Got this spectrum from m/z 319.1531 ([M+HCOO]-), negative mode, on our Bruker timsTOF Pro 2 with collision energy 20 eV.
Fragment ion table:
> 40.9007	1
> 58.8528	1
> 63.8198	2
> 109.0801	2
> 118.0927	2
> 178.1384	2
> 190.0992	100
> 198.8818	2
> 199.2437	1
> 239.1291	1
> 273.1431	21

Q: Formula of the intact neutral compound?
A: C13H18N6O
Q: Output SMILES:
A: Cc1cc(N2CCC(O)(Cn3ccnn3)C2)nc(C)n1
